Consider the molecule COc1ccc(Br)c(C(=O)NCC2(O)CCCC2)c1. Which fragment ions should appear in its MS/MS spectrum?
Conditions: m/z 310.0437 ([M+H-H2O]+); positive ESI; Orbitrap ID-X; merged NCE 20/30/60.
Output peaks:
78.0457 135 C6H6+
79.0535 51 C6H7+
81.0693 114 C6H9+
108.0561 41 C7H8O+
124.0509 145 C7H8O2+
169.9351 93 C6H3BrO+
172.9585 32 C6H6BrO+
212.9544 999
229.9812 44
310.0436 282
